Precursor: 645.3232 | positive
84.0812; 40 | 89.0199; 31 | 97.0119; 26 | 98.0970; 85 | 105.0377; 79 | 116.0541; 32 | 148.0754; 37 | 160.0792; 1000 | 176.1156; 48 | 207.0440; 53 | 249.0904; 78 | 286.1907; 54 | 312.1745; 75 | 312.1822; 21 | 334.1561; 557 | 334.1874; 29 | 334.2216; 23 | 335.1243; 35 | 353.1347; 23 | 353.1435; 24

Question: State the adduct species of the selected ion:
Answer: [2M+Na]+
Question: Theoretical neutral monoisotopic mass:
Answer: 311.1667
Question: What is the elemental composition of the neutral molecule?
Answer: C15H25N3O2S
Question: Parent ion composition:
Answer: C30H50N6NaO4S2+
Question: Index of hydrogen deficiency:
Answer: 5
Question: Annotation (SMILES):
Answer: C1CN(Cc2noc(C3CCCCC3)n2)CC(C)(C)S1=O
Question: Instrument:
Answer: Bruker timsTOF Pro 2
Question: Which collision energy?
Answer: 60 eV
Question: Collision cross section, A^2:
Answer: 241.9
